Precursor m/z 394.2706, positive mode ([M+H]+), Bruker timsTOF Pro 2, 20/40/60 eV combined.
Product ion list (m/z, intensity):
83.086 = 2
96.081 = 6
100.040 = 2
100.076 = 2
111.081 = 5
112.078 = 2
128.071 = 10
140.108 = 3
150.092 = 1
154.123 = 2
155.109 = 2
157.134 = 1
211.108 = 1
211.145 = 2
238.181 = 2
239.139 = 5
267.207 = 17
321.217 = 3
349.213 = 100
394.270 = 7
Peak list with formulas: 349.213 C19H29N2O4+; 267.207 C15H27N2O2+; 239.139 C12H19N2O3+; 140.108 C8H14NO+; 128.071 C6H10NO2+; 111.081 C7H11O+; 96.081 C6H10N+
Propose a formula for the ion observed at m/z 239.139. C12H19N2O3+
Any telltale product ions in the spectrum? 100.076 = methylene-morpholinium
Determine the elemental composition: C21H35N3O4
Number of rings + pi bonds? 6
What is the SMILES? CCCC1CC1C(=O)N1CCOC2(CCN(C(=O)CCC(=O)NCC)CC2)C1
Name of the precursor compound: rac-N-ethyl-4-oxo-4-{4-[(1R,2R)-2-propylcyclopropanecarbonyl]-1-oxa-4,9-diazaspiro[5.5]undecan-9-yl}butanamide
